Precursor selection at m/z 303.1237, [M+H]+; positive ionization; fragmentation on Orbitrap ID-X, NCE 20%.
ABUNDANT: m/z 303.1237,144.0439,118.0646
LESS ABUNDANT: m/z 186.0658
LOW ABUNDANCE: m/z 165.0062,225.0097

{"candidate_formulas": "C18H22S2 (+0.4 ppm), C18H14N4O (-1.1 ppm), C13H14F4N4 (+3.2 ppm), C8H23N4O4PS (-4.4 ppm); 22 CHNOPSFCl formulas within 5 ppm", "formula": "C18H14N4O", "fragments": "186.0658 C10H8N3O+, 144.0439 C9H6NO+, 118.0646 C8H8N+", "smiles": "O=C(Nc1cn[nH]c1-c1ccccc1)c1ccc2[nH]ccc2c1"}
